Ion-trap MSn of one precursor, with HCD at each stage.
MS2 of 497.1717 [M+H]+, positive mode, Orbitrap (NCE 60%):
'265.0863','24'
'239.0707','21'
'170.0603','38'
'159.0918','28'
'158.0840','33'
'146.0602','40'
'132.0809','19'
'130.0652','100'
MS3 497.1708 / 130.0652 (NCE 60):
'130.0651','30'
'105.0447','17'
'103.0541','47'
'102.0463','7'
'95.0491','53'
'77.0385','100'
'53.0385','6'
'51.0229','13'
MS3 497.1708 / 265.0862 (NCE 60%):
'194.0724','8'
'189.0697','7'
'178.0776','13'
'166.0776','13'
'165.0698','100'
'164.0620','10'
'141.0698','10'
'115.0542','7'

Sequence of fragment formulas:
C29H25N2O6+, minus C20H17NO6 gives C9H8N+
C29H25N2O6+, minus C12H12N2O3 gives C17H13O3+
- Which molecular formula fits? C29H24N2O6
- SMILES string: CC(Oc1ccc2c(-c3ccccc3)cc(=O)oc2c1)C(=O)NC(Cc1c[nH]c2ccccc12)C(=O)O
- Exam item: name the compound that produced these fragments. EiM07-19711
